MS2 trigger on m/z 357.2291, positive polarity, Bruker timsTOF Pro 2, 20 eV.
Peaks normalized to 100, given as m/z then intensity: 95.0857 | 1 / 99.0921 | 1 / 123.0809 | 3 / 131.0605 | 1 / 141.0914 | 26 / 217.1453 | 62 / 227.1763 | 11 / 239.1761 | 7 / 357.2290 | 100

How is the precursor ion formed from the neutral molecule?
[M+H]+
Proposed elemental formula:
C20H28N4O2
Can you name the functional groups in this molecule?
amide; tertiary amine; benzene ring; piperazine; imidazole
Putative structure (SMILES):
O=C(CCC1CCCCO1)N1CCN(Cc2nc3ccccc3[nH]2)CC1
What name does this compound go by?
1-{4-[(1H-1,3-benzodiazol-2-yl)methyl]piperazin-1-yl}-3-(oxan-2-yl)propan-1-one
